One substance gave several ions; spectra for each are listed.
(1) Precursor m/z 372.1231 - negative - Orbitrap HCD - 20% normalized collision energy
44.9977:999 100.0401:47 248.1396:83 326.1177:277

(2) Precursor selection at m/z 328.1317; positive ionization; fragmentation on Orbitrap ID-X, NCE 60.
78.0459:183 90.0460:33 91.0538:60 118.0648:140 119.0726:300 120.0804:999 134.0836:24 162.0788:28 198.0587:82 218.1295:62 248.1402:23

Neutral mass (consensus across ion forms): 327.1249 from 372.1231 as [M+HCOO]-; 327.1244 from 328.1317 as [M+H]+
Q: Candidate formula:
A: C14H21N3O4S
Q: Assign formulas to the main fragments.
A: from the [M+HCOO]- precursor, 326.1177 C14H20N3O4S-; 248.1396 C13H18N3O2-; 100.0401 C4H6NO2-
Q: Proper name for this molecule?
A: 1-{[3-(N-methylmethanesulfonamido)phenyl]methyl}-3-(3-methyloxetan-3-yl)urea
Q: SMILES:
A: CN(c1cccc(CNC(=O)NC2(C)COC2)c1)S(C)(=O)=O
